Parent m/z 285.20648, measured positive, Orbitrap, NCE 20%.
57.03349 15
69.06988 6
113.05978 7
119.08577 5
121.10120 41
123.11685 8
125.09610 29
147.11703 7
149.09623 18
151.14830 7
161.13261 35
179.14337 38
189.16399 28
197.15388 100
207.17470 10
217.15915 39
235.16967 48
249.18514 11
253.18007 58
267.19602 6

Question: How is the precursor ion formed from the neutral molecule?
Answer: [M+H]+
Question: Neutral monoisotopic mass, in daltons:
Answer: 284.1988
Question: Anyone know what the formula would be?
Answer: C16H28O4
Question: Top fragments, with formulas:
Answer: 253.18007 C15H25O3+; 235.16967 C15H23O2+; 217.15915 C15H21O+; 197.15388 C12H21O2+; 121.10120 C9H13+
Question: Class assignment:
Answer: Organoheterocyclic compounds > Oxepanes
Question: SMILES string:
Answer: CCCCCCC1OC23OC1CCC2CCC(O)C3O
